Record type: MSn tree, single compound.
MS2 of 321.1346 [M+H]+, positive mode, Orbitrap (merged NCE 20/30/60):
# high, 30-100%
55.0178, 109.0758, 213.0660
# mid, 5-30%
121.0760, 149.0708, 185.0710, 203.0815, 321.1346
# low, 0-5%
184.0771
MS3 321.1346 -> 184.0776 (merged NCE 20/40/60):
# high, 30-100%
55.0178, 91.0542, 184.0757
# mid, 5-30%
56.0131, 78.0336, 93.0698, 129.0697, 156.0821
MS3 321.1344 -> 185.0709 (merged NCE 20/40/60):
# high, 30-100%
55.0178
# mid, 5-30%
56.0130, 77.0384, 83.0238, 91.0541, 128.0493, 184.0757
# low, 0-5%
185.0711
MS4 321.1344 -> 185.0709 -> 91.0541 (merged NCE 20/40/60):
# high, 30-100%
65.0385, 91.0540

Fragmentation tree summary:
C18H17N4O2+ -(C7H8N2O)-> C11H9N2O+
Formula: C18H16N4O2
Smiles: Cc1cccnc1NC(=O)Cn1cnc(-c2ccccc2)cc1=O
